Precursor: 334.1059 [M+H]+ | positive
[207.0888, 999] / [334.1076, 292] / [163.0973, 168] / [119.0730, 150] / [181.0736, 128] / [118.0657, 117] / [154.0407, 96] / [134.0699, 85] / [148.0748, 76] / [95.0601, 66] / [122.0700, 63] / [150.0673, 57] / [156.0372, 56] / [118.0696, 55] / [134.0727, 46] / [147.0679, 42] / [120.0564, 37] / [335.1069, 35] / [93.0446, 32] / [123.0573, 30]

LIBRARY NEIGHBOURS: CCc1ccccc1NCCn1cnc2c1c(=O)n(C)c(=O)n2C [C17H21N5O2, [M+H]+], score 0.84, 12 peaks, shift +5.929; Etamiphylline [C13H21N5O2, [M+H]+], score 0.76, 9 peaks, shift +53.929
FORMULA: C15H16ClN5O2
FRAGMENTS: 163.0973 C8H11N4+; 119.0730 C8H9N+; 118.0657 C8H8N+
SMILES: Cn1c(=O)c2c(ncn2CCNc2ccc(Cl)cc2)n(C)c1=O
NAME: 7-{2-[(4-chlorophenyl)amino]ethyl}-1,3-dimethyl-2,3,6,7-tetrahydro-1H-purine-2,6-dione
INSTRUMENT: Bruker timsTOF Pro 2
COLLISION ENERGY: 20/40/60 eV combined
CCS: 177.4
